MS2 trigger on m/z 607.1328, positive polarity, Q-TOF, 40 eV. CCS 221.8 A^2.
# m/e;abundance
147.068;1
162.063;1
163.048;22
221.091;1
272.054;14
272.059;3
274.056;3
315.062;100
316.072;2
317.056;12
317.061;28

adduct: [2M+Na]+
formula: C13H13ClN4O2
smiles: CN1CCC(Nc2nc(-c3ccc(Cl)cc3)no2)C1=O
